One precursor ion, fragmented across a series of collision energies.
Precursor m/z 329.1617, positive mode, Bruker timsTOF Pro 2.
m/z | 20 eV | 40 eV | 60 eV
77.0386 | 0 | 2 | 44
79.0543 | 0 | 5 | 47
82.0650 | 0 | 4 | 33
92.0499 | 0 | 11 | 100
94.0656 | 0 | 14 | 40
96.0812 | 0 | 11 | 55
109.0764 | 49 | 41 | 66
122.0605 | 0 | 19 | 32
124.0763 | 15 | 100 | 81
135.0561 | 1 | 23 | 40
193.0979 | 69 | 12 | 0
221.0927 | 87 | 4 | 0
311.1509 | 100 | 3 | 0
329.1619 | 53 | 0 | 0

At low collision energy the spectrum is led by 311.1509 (C17H19N4O2+); at high energy, 92.0499 (C6H6N+) takes over.
{"adduct": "[M+H]+", "formula": "C17H20N4O3", "smiles": "Cc1cccc(NC(=O)CN(C)C(=O)c2noc3c2CCCC3)n1"}
